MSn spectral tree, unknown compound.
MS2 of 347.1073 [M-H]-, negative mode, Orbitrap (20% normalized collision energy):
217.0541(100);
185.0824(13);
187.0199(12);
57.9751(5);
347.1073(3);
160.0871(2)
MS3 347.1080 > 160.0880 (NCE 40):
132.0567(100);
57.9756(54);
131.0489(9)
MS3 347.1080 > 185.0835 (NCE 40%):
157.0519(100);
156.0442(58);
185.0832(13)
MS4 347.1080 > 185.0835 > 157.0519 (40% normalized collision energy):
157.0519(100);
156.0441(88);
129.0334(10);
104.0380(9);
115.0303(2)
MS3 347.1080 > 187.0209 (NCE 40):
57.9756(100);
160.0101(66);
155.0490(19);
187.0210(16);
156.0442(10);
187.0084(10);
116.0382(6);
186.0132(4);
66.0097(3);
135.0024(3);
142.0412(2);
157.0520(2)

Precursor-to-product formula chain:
C18H15N6S- -(C8H6N2S)-> C10H9N4- -(C2H4)-> C8H5N4-
C18H15N6S- -(C9H10N3)-> C9H5N3S-
Question: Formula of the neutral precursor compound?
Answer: C18H16N6S
Question: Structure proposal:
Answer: c12ccccc1[nH]c(CSc1nnc3n(CC)c4ccccc4n13)n2
